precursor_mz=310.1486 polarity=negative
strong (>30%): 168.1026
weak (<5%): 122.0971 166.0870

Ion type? [M-H]-
Which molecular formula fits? C16H25NO3S
Major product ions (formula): 168.1026 C9H14NO2-, 122.0971 C8H12N-
SMILES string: O=C(O)C1CC2CCCCC2N1C(=O)CC1CCSCC1
Which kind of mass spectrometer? Bruker timsTOF Pro 2
CE: 60 eV
Collision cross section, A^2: 187.8
